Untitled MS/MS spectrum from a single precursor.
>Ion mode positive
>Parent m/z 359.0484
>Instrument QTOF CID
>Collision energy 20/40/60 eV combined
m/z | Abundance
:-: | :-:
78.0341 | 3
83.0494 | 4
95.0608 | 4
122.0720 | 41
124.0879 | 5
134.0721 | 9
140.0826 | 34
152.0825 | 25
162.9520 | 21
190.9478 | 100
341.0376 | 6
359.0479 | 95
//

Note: [M+H]+ assumed; M = 359.0484 - 1.0073 = 358.0411 Da.
Of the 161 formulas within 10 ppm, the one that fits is C14H13Cl2FN4O2 (+3.3 ppm, RDBE 9).
Taking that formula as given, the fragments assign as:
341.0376 C14H12Cl2FN4O+, loss of water (H2O)
190.9478 C7H2Cl2FO+, loss of C7H12N4O
162.9520 C6H2Cl2F+, loss of C8H12N4O2
83.0494 C5H7O+, loss of C9H7Cl2FN4O
78.0341 C5H4N+, loss of C9H10Cl2FN3O2
Fragment-to-structure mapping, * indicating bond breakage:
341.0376 *CCC(CNC(=O)c1cc(F)c(Cl)cc1Cl)C(*)c1ncn[nH]1
190.9478 *C(=O)c1cc(F)c(Cl)cc1Cl
162.9520 *c1cc(F)c(Cl)cc1Cl
83.0494 *CC1CCOC1*
The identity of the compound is O=C(NCC1CCOC1c1ncn[nH]1)c1cc(F)c(Cl)cc1Cl, formula C14H13Cl2FN4O2.
